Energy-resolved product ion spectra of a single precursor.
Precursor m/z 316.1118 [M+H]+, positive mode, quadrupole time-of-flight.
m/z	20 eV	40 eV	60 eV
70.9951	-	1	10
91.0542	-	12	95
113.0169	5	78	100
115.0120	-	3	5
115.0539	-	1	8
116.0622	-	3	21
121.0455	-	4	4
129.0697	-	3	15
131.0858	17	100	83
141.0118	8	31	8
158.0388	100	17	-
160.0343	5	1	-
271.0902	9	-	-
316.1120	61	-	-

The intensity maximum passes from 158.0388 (C5H8N3OS+) at low energy to 113.0169 (C4H5N2S+) at high energy.
Q: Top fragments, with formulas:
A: 158.0388 C5H8N3OS+, 141.0118 C5H5N2OS+, 131.0858 C10H11+, 129.0697 C10H9+, 116.0622 C9H8+, 113.0169 C4H5N2S+, 91.0542 C7H7+
Q: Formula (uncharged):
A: C16H17N3O2S
Q: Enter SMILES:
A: c12ccccc1C(C(=O)Nc1nc(CC(N)=O)cs1)CCC2
Q: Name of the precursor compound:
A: N-[4-(carbamoylmethyl)-1,3-thiazol-2-yl]-1,2,3,4-tetrahydronaphthalene-1-carboxamide
